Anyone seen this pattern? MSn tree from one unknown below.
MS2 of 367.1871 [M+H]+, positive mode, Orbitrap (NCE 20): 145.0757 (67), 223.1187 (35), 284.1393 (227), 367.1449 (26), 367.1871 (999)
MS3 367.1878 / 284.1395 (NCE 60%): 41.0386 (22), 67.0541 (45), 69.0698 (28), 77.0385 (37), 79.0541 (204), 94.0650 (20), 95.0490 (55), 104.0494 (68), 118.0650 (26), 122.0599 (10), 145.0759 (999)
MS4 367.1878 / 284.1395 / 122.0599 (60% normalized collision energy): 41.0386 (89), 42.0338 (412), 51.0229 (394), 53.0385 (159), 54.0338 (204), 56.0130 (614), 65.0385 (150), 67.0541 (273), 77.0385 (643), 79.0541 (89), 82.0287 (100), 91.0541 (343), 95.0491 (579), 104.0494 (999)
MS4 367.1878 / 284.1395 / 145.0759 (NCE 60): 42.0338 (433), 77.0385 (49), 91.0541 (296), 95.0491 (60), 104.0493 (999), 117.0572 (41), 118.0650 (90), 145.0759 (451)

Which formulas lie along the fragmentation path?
C19H23N6O2+, minus C3H5N3 gives C16H18N3O2+, minus C9H10N2O gives C7H8NO+
C19H23N6O2+, minus C3H5N3 gives C16H18N3O2+, minus C7H9NO2 gives C9H9N2+
What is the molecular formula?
C19H22N6O2
What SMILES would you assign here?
Cn1ncnc1C(=O)NC1CC(Cn2ccnc2-c2ccccc2)CC1O
